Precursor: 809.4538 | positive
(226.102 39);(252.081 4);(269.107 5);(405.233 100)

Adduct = [2M+H]+
Formula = C21H32N4O2S
Name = N-(decahydronaphthalen-2-yl)-4-(4-methyl-1,3-thiazole-5-amido)piperidine-1-carboxamide
Smiles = Cc1ncsc1C(=O)NC1CCN(C(=O)NC2CCC3CCCCC3C2)CC1
Instrument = Bruker timsTOF Pro 2
Collision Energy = 40 eV
Ccs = 289.4
